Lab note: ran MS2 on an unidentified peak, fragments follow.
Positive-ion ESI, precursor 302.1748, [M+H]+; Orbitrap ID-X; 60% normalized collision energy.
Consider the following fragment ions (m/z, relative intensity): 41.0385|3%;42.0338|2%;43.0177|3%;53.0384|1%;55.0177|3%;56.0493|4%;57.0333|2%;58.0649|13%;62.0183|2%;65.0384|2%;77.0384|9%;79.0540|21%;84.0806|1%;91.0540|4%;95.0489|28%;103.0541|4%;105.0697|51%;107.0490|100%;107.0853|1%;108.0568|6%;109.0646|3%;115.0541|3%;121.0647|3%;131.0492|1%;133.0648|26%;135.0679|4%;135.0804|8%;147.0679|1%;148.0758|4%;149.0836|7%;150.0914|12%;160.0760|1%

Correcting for [M+H]+, the parent compound comes out at 302.1748 - 1.0073 = 301.1675 Da.
The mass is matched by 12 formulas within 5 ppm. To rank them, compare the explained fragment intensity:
C18H23NO3 -0.9 ppm, 99%
C12H24N5O2P +2.5 ppm, 98%
C11H23N7OS -3.2 ppm, 98%
C11H20FN7O2 +4.2 ppm, 98%
Result: C18H23NO3 explains the most MS/MS signal at -0.9 ppm, RDBE 8.
What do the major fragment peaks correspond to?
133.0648 C9H9O+, loss of C9H15NO2
107.0490 C7H7O+, loss of C11H17NO2
105.0697 C8H9+, loss of C10H15NO3
95.0489 C6H7O+, loss of C12H17NO2
79.0540 C6H7+, loss of C12H17NO3
Possible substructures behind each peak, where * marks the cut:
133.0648 *C(C)COc1ccccc1
107.0490 *COc1ccccc1
79.0540 *c1ccccc1
Superclass/class: Phenylpropanes
Final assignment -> isoxsuprine, C18H23NO3, CC(COc1ccccc1)NC(C)C(O)c1ccc(O)cc1
